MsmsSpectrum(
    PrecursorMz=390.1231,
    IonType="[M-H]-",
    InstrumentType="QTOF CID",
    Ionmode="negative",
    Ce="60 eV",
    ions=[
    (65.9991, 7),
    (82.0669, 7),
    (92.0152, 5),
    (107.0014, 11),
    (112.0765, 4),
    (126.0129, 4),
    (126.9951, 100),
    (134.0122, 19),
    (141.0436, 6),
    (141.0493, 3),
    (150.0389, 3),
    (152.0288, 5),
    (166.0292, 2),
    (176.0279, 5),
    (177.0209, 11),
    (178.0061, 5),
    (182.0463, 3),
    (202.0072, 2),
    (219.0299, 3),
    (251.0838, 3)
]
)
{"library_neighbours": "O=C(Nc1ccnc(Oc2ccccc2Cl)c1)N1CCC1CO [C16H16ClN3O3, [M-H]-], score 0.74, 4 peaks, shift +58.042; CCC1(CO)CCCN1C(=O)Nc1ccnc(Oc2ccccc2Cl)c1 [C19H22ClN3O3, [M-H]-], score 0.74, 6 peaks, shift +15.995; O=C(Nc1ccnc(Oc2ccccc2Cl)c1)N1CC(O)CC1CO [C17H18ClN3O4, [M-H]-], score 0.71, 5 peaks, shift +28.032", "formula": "C19H22ClN3O4", "fragments": "176.0279 C10H7ClN-; 126.9951 C6H4ClO-; 92.0152 C5H2NO-; 82.0669 C5H8N-; 65.9991 C3NO-", "rdbe": "10", "groups": "methoxy, urea, benzene ring, pyridine, morpholine, aryl chloride", "smiles": "COCCC1COCCN1C(=O)Nc1ccnc(Oc2ccccc2Cl)c1"}
